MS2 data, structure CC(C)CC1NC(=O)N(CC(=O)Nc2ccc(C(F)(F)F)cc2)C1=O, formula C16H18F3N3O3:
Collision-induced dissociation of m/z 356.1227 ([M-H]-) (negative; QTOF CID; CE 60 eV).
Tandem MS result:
strong (>30%): 160.0384 [C7H5F3N-]
medium (5-30%): 217.0597 [C9H8F3N2O-] 200.0331 [C9H5F3NO-] 155.0826 [C7H11N2O2-] 140.0316 [C7H4F2N-] 112.0273 [C4H4N2O2-]
weak (<5%): 120.0249 [C7H3FN-]
